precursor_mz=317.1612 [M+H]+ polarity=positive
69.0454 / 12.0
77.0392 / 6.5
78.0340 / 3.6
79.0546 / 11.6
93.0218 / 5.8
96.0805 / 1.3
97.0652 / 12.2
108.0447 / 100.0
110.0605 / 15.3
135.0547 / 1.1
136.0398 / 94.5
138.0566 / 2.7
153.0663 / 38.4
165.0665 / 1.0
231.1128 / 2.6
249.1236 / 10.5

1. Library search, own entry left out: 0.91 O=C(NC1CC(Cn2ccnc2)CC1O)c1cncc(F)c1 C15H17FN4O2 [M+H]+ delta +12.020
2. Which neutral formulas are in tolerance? C16H20N4O3 (+1.2 ppm), C16H23ClF2N2 (+6.8 ppm), C10H25ClN4O5 (+8.1 ppm); 37 CHNOPSFCl formulas within 10 ppm
3. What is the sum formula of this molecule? C16H20N4O3
4. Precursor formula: C16H21N4O3+
5. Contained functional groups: amide, alcohol, methoxy, pyridine, imidazole
6. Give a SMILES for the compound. COc1cncc(C(=O)NC2CC(Cn3ccnc3)CC2O)c1
7. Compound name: rac-N-[(1R,2R)-2-hydroxy-4-[(1H-imidazol-1-yl)methyl]cyclopentyl]-5-methoxypyridine-3-carboxamide
8. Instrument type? Bruker timsTOF Pro 2
9. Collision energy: 40 eV
10. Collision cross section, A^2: 182.8
